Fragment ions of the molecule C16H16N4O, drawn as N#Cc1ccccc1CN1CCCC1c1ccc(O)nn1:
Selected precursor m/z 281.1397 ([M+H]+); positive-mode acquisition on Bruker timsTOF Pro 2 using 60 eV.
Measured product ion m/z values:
above 30% of base peak: 116.050 [C8H6N+]
5-30%: 89.039 [C7H5+] 134.048 [C7H6N2O+] 147.056 [C8H7N2O+]
below 5%: 90.035 [C6H4N+] 91.055 [C7H7+] 119.062 [C7H7N2+]
CCS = 162.6
